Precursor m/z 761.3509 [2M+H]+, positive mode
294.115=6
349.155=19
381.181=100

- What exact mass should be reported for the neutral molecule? 380.1736
- What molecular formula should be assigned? C22H24N2O4
- Give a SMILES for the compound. c1(NC(=O)C2CC(=O)N(CCOC)C2)cccc(-c2ccc3c(c2)CCO3)c1
- Instrument: Bruker timsTOF Pro 2
- CE: 40 eV
- CCS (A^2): 270.9
